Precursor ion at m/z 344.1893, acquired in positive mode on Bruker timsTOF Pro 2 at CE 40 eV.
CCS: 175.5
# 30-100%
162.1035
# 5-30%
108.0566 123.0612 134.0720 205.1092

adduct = [M+H]+
formula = C18H22FN5O
smiles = C1C(NC(=O)NCCc2ccccc2F)CCCN1c1ncccn1
